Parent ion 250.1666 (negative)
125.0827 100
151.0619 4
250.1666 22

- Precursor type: [M-H]-
- exact_mass_neutral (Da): 251.1746
- Formula: C12H21N5O
- What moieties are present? urea
- Structure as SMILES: CCc1n[nH]c(CNC(=O)NC2(C)CCCC2)n1
- MS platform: Orbitrap ID-X
- Which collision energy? 15% (normalized)
